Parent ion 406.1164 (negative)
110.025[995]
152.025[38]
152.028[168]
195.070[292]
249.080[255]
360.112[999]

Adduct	[M+HCOO]-
Neutral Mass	361.1193
Candidate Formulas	C18H20ClN3O3 (-3.1 ppm), C12H28NO5PS2 (+9.8 ppm), C11H16FN7O6 (+9.9 ppm); 88 CHNOPSFCl formulas within 10 ppm
Formula	C18H20ClN3O3
Fragments	360.112 C18H19ClN3O3-; 249.080 C13H14ClN2O-; 195.070 C10H12ClN2-; 152.028 C8H7ClN-; 110.025 C5H4NO2-
Groups	amide; aniline nitrogen; benzene ring; piperazine; furan; aryl chloride
Smiles	O=C(NCCC(=O)N1CCN(c2ccc(Cl)cc2)CC1)c1ccoc1
Name	N-{3-[4-(4-chlorophenyl)piperazin-1-yl]-3-oxopropyl}furan-3-carboxamide
Instrument	Bruker timsTOF Pro 2
Collision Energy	stepped 20/40/60 eV
Ccs	195.9
